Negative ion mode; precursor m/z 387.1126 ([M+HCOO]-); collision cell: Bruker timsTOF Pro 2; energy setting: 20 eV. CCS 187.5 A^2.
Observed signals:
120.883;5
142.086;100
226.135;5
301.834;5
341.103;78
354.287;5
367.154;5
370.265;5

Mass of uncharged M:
342.1146
Precursor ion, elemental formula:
C17H21ClFN2O5-
Product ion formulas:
142.086 C7H12NO2-
Any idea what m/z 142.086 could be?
C7H12NO2-
Which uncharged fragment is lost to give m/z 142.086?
C10H9ClFNO3
Q: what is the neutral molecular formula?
C16H20ClFN2O3
Anyone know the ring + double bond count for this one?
7
Which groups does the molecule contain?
amide; lactam; methoxy; benzene ring; aryl fluoride; aryl chloride
Which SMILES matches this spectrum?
COC1CCCCN(CC(=O)NCc2ccc(Cl)cc2F)C1=O
Which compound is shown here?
N-[(4-chloro-2-fluorophenyl)methyl]-2-(3-methoxy-2-oxoazepan-1-yl)acetamide
